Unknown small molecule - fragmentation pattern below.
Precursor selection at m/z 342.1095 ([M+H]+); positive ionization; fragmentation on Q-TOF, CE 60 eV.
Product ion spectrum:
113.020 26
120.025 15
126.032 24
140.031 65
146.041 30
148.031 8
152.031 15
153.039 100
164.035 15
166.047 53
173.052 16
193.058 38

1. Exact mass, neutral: 341.1010
2. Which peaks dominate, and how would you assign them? 193.058 C10H7F2N2+, 113.020 C6H3F2+
3. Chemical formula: C15H17F2N3O2S
4. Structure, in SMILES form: CC1CN(Cc2ccn(-c3ccc(F)cc3F)n2)CCS1(=O)=O
